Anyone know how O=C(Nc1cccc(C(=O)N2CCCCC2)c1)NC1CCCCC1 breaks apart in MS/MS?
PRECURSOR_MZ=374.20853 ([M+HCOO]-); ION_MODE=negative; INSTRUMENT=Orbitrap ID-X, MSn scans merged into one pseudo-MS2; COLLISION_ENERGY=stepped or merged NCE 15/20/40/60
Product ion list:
Peak         Peak m/z     rel_int (%)
1            41.99837     2
2            44.99771     18
3            91.04273     9
4            92.05055     9
5            175.12395    8
6            203.11870    100
7            328.20284    18
8            374.20926    3
